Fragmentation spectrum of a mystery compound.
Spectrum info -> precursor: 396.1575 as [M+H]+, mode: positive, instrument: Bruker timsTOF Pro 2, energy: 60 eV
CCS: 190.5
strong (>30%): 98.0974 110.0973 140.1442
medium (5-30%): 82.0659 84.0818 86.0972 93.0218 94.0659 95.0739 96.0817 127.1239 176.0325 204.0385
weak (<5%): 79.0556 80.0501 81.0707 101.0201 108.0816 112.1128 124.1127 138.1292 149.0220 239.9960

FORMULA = C16H24F3N3O3S
SMILES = CCCN1CCC(CNS(=O)(=O)c2ccc(OCC(F)(F)F)nc2)CC1
